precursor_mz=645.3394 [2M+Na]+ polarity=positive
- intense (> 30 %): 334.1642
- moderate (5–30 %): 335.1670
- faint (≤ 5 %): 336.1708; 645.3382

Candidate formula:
C17H21N5O
What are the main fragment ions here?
334.1642 C17H21N5NaO+
Which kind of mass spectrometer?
Bruker timsTOF Pro 2
Collision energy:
20 eV
Collision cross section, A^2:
263.0
